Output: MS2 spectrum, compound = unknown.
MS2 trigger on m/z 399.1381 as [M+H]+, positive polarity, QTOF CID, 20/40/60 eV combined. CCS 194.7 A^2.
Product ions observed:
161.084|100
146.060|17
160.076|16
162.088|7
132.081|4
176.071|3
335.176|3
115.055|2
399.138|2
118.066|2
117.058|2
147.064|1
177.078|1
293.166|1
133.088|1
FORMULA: C21H22N2O4S
SMILES: CC(=O)N1CCCc2ccc(S(=O)(=O)Nc3ccc4oc(C)c(C)c4c3)cc21
